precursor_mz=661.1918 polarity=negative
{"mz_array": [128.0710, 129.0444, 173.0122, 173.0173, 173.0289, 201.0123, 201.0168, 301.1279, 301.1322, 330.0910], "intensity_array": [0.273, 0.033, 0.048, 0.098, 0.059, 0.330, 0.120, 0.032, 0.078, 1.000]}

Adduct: [2M-H]-
Formula: C16H17N3O3S
Fragments: 128.0710 C6H10NO2-
Groups: carboxylic acid, amide, thioether, benzene ring, piperidine, pyrimidine
Smiles: O=C(O)C1CCN(C(=O)CSc2ncnc3ccccc23)CC1
Instrument: Bruker timsTOF Pro 2
Collision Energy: 40 eV
Ccs: 242.3
